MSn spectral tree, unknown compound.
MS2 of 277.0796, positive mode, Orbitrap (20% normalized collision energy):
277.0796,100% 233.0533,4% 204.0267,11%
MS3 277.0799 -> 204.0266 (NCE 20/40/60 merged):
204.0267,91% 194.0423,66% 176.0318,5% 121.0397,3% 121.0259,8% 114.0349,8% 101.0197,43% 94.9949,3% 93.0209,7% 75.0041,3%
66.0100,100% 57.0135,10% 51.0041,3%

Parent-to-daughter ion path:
C11H12F3N2O3+ -(C3H7NO)-> C8H5F3NO2+
1. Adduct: [M+H]+
2. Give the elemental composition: C11H11F3N2O3
3. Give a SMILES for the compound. O=C(c1ccnc(OCC(F)(F)F)c1)N1CC(O)C1
